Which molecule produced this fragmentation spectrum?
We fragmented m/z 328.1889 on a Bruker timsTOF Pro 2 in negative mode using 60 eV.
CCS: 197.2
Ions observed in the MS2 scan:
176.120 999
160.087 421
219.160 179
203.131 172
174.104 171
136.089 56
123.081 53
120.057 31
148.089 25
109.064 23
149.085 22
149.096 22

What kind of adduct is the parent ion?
[M-H]-
exact_mass_neutral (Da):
329.1964
Note: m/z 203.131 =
C11H15N4-
Write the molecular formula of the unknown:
C16H23N7O
What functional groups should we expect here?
amide; pyrrolidine
Annotation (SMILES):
CC(C)c1n[nH]c(C2CN(C(=O)Cn3nccn3)CC2C2CC2)n1
